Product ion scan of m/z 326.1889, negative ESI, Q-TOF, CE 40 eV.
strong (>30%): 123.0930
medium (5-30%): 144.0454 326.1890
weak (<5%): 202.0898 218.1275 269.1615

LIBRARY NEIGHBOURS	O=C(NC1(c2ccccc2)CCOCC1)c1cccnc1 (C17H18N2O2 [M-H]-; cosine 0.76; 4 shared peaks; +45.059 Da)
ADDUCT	[M-H]-
NEUTRAL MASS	327.1947
FORMULA	C19H25N3O2
FRAGMENTS	144.0454 C9H6NO-, 123.0930 C7H11N2-
SMILES	C(=O)(NC1(c2ccccc2)CCOCC1)c1cc(C(C)C)nn1C
